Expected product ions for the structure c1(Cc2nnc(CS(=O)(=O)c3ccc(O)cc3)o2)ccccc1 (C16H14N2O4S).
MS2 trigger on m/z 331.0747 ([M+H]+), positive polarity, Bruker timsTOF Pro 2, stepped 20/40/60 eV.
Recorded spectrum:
High, above 30% of base peak at m/z 91.055 [C7H7+] 174.079 [C10H10N2O+] 331.075 [C16H15N2O4S+].
Mid, 5-30% at m/z 103.055 109.046 115.055 117.070 132.069 [C8H8N2+] 141.001 [C6H5O2S+] 189.066 191.082.
Low, below 5% at m/z 118.042.
Ion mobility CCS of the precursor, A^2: 178.7
